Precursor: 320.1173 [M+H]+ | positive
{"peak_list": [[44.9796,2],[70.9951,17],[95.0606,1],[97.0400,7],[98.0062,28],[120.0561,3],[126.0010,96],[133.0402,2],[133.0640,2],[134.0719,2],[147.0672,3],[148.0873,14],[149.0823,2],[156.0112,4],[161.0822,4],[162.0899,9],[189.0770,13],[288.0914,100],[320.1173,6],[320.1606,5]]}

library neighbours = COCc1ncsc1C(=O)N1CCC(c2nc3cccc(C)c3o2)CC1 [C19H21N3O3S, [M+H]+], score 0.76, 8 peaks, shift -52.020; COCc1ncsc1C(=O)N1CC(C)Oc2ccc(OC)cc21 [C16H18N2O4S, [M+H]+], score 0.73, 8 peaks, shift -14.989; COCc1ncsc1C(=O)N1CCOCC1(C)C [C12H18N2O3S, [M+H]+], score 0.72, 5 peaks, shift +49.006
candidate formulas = C14H17N5O2S (-0.9 ppm), C12H19FN3O4P (+0.9 ppm), C8H16F3N5O5 (-1.0 ppm), C8H20Cl2FN7O (+3.1 ppm); 27 CHNOPSFCl formulas within 5 ppm
formula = C14H17N5O2S
precursor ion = C14H18N5O2S+
fragments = 288.0914 C13H14N5OS+; 189.0770 C9H9N4O+; 148.0873 C8H10N3+; 126.0010 C5H4NOS+; 98.0062 C4H4NS+
rdbe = 9
groups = amide, methoxy, piperazine, thiazole
smiles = COCc1ncsc1C(=O)N1CCN(c2cnccn2)CC1
instrument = Orbitrap ID-X
collision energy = NCE 15/20/60 merged
